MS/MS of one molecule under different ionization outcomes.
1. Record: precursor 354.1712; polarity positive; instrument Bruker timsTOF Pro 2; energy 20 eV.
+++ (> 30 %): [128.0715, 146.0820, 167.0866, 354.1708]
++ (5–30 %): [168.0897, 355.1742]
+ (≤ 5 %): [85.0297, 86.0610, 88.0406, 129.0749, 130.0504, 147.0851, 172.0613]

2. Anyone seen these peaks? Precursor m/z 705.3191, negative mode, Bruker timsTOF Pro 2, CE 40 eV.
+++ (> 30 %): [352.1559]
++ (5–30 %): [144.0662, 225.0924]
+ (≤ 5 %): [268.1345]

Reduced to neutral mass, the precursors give 353.1639 from 354.1712 as [M+H]+, 353.1632 from 705.3191 as [2M-H]-.
Proposed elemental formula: C21H23NO4. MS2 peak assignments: from the [2M-H]- precursor, 352.1559 C21H22NO4-; 144.0662 C6H10NO3-. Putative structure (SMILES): O=C(O)CC1CN(C(=O)CC(c2ccccc2)c2ccccc2)CCO1. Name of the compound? 2-[4-(3,3-diphenylpropanoyl)morpholin-2-yl]acetic acid.
